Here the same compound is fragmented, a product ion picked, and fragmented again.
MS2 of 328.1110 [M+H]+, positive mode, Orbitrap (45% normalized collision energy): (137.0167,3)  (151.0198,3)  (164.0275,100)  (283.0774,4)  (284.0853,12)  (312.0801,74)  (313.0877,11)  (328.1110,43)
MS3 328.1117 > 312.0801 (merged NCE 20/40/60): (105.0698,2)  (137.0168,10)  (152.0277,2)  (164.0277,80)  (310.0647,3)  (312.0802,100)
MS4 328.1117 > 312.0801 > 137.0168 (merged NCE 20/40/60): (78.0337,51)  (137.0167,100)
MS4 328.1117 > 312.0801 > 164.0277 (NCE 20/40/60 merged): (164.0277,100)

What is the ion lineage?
C17H18N3O2S+ -(CH4)-> C16H14N3O2S+ -(C10H9NO2)-> C6H5N2S+
C17H18N3O2S+ -(CH4)-> C16H14N3O2S+ -(C9H8O2)-> C7H6N3S+
Q: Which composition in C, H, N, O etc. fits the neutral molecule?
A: C17H17N3O2S
Q: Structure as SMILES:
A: COc1cc2c(cc1OC)CN(c1nc3cnccc3s1)CC2
